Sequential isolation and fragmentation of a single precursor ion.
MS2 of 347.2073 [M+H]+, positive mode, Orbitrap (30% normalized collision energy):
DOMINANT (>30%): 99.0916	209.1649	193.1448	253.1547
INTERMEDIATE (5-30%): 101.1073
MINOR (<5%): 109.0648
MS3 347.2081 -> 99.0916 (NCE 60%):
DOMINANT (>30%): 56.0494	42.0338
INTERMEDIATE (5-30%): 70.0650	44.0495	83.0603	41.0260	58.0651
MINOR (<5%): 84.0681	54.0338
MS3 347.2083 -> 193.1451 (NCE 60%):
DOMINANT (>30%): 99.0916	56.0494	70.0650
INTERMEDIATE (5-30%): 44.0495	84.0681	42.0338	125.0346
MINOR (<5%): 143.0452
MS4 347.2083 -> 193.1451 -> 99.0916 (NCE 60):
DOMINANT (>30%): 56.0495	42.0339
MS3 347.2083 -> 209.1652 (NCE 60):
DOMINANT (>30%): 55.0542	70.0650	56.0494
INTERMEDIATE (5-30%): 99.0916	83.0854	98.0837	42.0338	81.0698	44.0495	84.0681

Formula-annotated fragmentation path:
C18H27N4O3+ -(C13H16N2O3)-> C5H11N2+
C18H27N4O3+ -(C8H10O3)-> C10H17N4+ -(C5H6N2)-> C5H11N2+
C18H27N4O3+ -(C6H6N2O2)-> C12H21N2O+
State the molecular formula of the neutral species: C18H26N4O3. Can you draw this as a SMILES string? O=C(O)C(C(=O)N1CCN(CCc2cnccn2)CC1)C1CCCC1.
